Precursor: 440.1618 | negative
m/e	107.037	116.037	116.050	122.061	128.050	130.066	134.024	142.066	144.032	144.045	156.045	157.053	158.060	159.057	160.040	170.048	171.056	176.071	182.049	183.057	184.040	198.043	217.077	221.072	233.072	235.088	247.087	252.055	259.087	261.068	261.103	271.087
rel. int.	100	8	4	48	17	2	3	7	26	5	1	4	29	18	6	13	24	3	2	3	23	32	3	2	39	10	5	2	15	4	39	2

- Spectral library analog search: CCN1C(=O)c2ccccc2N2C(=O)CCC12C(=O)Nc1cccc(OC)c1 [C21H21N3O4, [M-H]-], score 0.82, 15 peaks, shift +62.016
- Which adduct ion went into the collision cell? [M-H]-
- Formula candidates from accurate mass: C26H23N3O4 (+0.5 ppm), C13H30F2N3O9P (+0.7 ppm), C19H31F3NO3PS (-5.3 ppm), C18H32FNO6S2 (+8.1 ppm); 186 CHNOPSFCl formulas within 10 ppm
- Identify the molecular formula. C26H23N3O4
- In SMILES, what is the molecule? COc1cccc(NC(=O)C23CCC(=O)N2c2ccccc2C(=O)N3Cc2ccccc2)c1
- Instrument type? Bruker timsTOF Pro 2
- Which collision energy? 60 eV
- CCS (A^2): 209.1
